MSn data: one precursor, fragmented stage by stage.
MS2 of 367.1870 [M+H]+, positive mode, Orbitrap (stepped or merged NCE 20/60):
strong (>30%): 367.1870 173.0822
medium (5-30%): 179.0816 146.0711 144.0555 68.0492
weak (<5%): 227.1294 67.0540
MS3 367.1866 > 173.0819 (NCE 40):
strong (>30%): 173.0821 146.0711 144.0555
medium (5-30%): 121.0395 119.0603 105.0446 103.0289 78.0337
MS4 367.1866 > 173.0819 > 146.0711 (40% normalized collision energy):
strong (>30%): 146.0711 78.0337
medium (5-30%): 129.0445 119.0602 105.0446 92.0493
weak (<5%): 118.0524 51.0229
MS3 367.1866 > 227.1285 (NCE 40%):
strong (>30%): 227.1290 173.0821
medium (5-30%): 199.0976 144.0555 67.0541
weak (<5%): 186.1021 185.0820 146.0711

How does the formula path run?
C19H23N6O2+ -(C10H14N2O2)-> C9H9N4+ -(CHN)-> C8H8N3+
C19H23N6O2+ -(C6H8N2O2)-> C13H15N4+
FORMULA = C19H22N6O2
SMILES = Cc1nc(N2CCC(N3CC(=O)N(C4CC4)C3=O)CC2)c2ccncc2n1
